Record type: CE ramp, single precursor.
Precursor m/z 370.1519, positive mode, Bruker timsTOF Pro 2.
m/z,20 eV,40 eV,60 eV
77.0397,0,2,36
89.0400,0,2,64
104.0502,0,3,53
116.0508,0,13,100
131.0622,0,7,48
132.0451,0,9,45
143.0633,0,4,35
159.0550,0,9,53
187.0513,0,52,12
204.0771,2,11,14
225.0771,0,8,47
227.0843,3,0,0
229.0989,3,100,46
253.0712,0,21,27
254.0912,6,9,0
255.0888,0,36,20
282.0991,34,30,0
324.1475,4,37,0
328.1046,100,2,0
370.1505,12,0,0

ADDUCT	[M+H]+
FRAGMENTS	328.1046 C15H14N5O4+; 324.1475 C17H18N5O2+; 282.0991 C14H12N5O2+; 255.0888 C13H11N4O2+; 229.0989 C13H13N2O2+; 204.0771 C10H10N3O2+; 187.0513 C10H7N2O2+; 159.0550 C9H7N2O+
FORMULA	C18H19N5O4
SMILES	CC(C)c1noc2nc(C3CC3)cc(C(=O)Nc3cnn(CC(=O)O)c3)c12
